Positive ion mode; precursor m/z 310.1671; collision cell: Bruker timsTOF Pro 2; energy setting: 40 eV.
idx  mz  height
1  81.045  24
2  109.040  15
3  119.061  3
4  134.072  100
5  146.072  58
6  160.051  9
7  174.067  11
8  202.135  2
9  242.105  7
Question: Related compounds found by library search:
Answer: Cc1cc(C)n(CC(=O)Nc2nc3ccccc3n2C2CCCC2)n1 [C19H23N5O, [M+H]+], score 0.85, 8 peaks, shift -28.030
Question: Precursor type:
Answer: [M+H]+
Question: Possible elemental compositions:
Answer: C17H19N5O (+2.8 ppm), C11H21F2N5O3 (-4.6 ppm), C12H19F4N5 (+7.0 ppm); 21 CHNOPSFCl formulas within 10 ppm
Question: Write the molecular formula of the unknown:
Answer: C17H19N5O
Question: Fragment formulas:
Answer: 146.072 C8H8N3+, 134.072 C7H8N3+, 81.045 C4H5N2+
Question: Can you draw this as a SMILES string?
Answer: O=C(Cn1cccn1)Nc1nc2ccccc2n1C1CCCC1
